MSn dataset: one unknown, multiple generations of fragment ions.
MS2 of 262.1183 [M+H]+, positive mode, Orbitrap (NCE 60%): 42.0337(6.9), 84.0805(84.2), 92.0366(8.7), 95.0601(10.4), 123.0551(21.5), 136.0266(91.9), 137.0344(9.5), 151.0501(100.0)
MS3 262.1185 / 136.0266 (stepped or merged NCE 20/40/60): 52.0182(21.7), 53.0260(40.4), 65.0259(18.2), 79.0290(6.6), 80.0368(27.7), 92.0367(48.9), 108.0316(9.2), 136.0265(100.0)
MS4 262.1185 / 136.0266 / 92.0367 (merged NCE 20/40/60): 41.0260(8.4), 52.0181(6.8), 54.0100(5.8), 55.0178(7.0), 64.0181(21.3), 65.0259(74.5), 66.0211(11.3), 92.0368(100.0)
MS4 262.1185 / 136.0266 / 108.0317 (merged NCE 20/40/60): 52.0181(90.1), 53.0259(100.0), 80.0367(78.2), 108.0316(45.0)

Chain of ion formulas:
C13H16N3O3+, minus C7H12NO gives C6H4N2O2+, minus CO2 gives C5H4N2+
C13H16N3O3+, minus C7H12NO gives C6H4N2O2+, minus CO gives C5H4N2O+
Formula	C13H15N3O3
Smiles	c1cnc(OC)c(N2C(=O)N3CCCC3(C)C2=O)c1
